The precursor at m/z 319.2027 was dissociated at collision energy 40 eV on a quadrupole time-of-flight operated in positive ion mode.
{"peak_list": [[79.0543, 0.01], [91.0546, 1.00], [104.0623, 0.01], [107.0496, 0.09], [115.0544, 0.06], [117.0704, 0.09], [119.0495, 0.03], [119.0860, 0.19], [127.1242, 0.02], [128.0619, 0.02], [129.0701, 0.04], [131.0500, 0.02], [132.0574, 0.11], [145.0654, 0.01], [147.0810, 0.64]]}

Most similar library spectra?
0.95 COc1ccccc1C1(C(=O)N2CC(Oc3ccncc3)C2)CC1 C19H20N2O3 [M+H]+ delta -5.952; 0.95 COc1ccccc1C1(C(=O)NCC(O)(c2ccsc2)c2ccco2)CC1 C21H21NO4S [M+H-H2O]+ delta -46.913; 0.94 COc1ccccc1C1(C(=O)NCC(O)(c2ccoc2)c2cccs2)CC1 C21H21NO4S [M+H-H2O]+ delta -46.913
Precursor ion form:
[M+H]+
neutral_monoisotopic_mass:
318.1943
Formulas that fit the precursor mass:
C18H26N2O3 (+3.4 ppm), C8H24F2N8O3 (+4.7 ppm), C18H26F4 (-5.2 ppm), C13H26F4N2O2 (+7.5 ppm), C13H24F2N6O (-8.0 ppm); 18 CHNOPSFCl formulas within 10 ppm
Neutral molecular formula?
C18H26N2O3
SMILES:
COc1ccccc1C1(C(=O)N2CCN(CC(C)O)CC2)CC1
